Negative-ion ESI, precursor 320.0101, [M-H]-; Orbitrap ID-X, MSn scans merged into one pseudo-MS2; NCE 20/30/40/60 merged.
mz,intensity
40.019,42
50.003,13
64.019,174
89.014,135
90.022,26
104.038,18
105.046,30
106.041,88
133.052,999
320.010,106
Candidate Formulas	C8H14ClF2N3O2S2 (-3.2 ppm), C13H9Cl2N5O (-3.2 ppm), C14H12ClN3S2 (+3.9 ppm), C9H18ClFNO2PS2 (-4.8 ppm), C9H9F5NO4P (-4.9 ppm); 41 CHNOPSFCl formulas within 5 ppm
Formula	C13H9Cl2N5O
Fragments	133.052 C6H5N4-
Rdbe	11
Smiles	Cc1nnc2ccc(C(=O)Nc3cccc(Cl)c3Cl)nn12
